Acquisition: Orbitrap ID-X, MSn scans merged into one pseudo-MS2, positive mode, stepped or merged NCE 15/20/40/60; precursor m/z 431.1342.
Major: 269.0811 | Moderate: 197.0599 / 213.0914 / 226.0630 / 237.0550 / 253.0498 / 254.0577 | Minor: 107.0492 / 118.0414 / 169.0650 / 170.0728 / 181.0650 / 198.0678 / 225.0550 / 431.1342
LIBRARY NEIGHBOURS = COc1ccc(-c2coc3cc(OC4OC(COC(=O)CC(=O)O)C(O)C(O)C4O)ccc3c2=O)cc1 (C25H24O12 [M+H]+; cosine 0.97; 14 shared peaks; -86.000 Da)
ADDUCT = [M+H]+
FORMULA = C22H22O9
RDBE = 12
CLASS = Phenylpropanoids and polyketides > Isoflavonoids > Isoflavonoid O-glycosides
NP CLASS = Shikimates and Phenylpropanoids / Isoflavonoids / Isoflavones
SMILES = COc1ccc(-c2coc3cc(OC4OC(CO)C(O)C(O)C4O)ccc3c2=O)cc1
NAME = Ononin
